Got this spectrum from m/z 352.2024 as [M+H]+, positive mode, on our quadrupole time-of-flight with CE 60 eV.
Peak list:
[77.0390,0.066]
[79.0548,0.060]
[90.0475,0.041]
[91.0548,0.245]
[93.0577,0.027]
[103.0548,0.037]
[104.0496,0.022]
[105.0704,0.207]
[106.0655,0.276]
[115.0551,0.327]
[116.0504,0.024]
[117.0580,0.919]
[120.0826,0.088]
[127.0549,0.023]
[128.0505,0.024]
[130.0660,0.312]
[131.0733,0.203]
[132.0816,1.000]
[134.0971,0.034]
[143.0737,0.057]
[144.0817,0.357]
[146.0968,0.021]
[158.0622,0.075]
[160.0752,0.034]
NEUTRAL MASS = 351.1947
PRECURSOR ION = C21H26N3O2+
FRAGMENTS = 144.0817 C10H10N+, 132.0816 C9H10N+, 130.0660 C9H8N+, 117.0580 C8H7N+, 115.0551 C9H7+
DIAGNOSTIC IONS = 91.0548 = benzyl/tropylium; 77.0390 = phenyl
FORMULA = C21H25N3O2
RDBE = 11
GROUPS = lactam, tertiary amine, aniline nitrogen, benzene ring, morpholine
SMILES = O=C1C(Nc2ccccc2CN2CCOCC2)CCN1c1ccccc1
NAME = 3-({2-[(morpholin-4-yl)methyl]phenyl}amino)-1-phenylpyrrolidin-2-one
